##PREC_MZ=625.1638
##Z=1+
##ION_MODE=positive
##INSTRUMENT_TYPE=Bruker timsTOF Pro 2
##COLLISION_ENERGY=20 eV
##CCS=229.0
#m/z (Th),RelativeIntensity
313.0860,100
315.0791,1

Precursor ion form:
[2M+H]+
Which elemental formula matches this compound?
C13H16N2O5S
